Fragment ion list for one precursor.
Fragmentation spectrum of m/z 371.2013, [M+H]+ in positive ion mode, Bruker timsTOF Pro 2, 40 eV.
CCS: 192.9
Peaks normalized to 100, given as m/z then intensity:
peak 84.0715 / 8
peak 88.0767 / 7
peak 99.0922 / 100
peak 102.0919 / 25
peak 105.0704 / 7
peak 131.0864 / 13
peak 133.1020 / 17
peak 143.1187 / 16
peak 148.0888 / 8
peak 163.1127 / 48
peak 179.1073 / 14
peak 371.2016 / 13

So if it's [M+H]+, the molecule itself is 371.2013 - 1.0073 = 370.1940 Da.
61 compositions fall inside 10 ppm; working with C18H30N2O4S (+3.8 ppm; RDBE 5).
Explained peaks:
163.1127 C11H15O+, loss of C7H16N2O3S
148.0888 C10H12O+, loss of C8H19N2O3S
143.1187 C7H15N2O+, loss of C11H16O3S
133.1020 C10H13+, loss of C8H18N2O4S
131.0864 C10H11+, loss of C8H20N2O4S
105.0704 C8H9+, loss of C10H22N2O4S
102.0919 C5H12NO+, loss of C13H19NO3S
99.0922 C5H11N2+, loss of C13H20O4S
88.0767 C4H10NO+, loss of C14H21NO3S
Formula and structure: C18H30N2O4S; COc1cc(C)c(S(=O)(=O)N2CCN(CCCO)CC2)cc1C(C)C
